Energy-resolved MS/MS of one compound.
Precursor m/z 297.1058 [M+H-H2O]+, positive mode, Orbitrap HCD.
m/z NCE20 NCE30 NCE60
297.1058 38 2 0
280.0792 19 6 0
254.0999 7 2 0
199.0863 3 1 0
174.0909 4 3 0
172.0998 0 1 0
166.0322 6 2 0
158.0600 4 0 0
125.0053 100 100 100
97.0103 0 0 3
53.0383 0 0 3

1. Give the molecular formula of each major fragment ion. 280.0792 C17H14NOS+, 125.0053 C6H5OS+
2. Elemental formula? C17H18N2O2S
3. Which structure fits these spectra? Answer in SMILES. Cc1csc(C(=O)NCC(O)c2cn(C)c3ccccc23)c1
